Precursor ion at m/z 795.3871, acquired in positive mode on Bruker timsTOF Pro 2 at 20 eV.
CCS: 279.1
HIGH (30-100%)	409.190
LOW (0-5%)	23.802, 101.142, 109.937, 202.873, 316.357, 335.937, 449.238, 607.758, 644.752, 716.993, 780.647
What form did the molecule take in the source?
[2M+Na]+
What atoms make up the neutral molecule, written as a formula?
C22H27FN2O3
